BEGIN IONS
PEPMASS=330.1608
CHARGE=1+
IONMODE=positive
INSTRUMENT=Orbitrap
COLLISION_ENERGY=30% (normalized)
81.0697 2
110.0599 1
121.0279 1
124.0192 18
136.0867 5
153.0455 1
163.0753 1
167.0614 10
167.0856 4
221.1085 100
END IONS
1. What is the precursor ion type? [M+H]+
2. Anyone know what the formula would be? C18H20FN3O2
3. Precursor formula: C18H21FN3O2+
4. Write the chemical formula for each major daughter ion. 221.1085 C12H14FN2O+, 167.0614 C8H8FN2O+, 124.0192 C6H3FNO+
5. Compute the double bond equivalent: 10
6. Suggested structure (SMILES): Cc1cccc(OCC2CCCN(C(=O)c3ccncc3F)C2)n1
